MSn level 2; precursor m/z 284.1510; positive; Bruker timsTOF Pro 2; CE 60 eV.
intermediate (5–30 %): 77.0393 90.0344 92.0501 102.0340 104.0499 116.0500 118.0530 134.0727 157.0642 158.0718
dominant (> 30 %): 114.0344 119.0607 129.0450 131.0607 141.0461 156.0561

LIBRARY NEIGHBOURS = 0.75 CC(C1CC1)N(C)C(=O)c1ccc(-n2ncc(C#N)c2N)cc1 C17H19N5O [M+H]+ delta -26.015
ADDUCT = [M+H]+
CANDIDATE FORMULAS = C12H26FNOS2 (-0.9 ppm), C15H17N5O (+1.5 ppm), C13H22N3O2P (-4.4 ppm); 17 CHNOPSFCl formulas within 10 ppm
FORMULA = C15H17N5O
PRECURSOR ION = C15H18N5O+
FRAGMENTS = 156.0561 C9H6N3+; 141.0461 C9H5N2+; 104.0499 C7H6N+
RDBE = 10
NAME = 4-(5-amino-4-cyano-1H-pyrazol-1-yl)-N-tert-butylbenzamide
SMILES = CC(C)(C)NC(=O)c1ccc(-n2ncc(C#N)c2N)cc1
